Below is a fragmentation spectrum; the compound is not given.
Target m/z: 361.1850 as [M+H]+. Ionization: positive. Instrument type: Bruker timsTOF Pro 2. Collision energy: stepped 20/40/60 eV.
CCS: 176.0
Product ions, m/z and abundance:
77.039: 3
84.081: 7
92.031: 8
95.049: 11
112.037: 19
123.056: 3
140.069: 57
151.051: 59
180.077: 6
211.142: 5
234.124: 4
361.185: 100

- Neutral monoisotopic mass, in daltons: 360.1773
- Elemental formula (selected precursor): C16H24F3N4O2+
- From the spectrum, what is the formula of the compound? C16H23F3N4O2
- Detected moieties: amide; tertiary amine; pyrrolidine; trifluoromethyl
- Give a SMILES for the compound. C(C1CCN(C(=O)c2c(C)c(C)n[nH]c2=O)C1)N(CC)CC(F)(F)F
